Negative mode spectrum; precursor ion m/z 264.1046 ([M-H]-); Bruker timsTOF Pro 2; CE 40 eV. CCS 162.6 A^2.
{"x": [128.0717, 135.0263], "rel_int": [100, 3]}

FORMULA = C14H16FNO3
PRECURSOR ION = C14H15FNO3-
FRAGMENTS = 128.0717 C6H10NO2-
GROUPS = carboxylic acid, amide, benzene ring, piperidine, aryl fluoride
SMILES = O=C(O)C1CCCCN1C(=O)Cc1ccc(F)cc1
